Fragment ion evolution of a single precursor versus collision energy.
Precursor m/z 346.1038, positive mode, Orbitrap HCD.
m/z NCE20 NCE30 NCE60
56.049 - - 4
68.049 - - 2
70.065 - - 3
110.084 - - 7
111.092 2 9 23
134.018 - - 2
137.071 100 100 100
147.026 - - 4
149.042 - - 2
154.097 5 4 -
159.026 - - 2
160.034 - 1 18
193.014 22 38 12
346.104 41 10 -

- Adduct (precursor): [M+H]+
- What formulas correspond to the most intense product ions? 193.014 C10H9S2+, 137.071 C7H9N2O+, 111.092 C6H11N2+
- Elemental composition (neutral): C17H19N3OS2
- What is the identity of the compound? N-(2-{[2,2'-bithiophene]-5-yl}ethyl)-1,3,5-trimethyl-1H-pyrazole-4-carboxamide
- 2D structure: Cc1nn(C)c(C)c1C(=O)NCCc1ccc(-c2cccs2)s1
